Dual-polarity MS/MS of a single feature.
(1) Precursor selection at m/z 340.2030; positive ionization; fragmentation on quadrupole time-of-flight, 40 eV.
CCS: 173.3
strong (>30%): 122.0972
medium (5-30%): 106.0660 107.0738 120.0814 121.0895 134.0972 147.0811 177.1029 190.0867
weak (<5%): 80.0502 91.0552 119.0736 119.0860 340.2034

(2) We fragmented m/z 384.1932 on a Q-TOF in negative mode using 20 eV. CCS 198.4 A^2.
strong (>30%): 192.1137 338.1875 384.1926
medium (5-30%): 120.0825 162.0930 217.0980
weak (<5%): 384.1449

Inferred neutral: 339.1957 from 340.2030 as [M+H]+; 339.1950 from 384.1932 as [M+HCOO]-
{"formula": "C20H25N3O2", "fragments": "from the [M+H]+ precursor, 177.1029 C10H13N2O+; 122.0972 C8H12N+; 121.0895 C8H11N+; 107.0738 C7H9N+; 106.0660 C7H8N+", "smiles": "CC(C)(CNC(=O)NCC1CCOc2ccccc21)c1ccncc1"}
